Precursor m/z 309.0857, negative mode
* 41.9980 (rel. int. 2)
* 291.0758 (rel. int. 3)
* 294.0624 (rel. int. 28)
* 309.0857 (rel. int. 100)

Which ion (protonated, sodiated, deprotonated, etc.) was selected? [M-H]-. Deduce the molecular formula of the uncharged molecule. C15H13F3N2O2. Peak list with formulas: 294.0624 C14H9F3N2O2-. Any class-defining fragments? 41.9980 = cyanate. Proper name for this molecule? 5-methoxy-2-[3-(trifluoromethyl)anilino]benzamide. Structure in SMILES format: COc1ccc(Nc2cccc(C(F)(F)F)c2)c(C(N)=O)c1. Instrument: Orbitrap ID-X. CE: 20% (normalized).
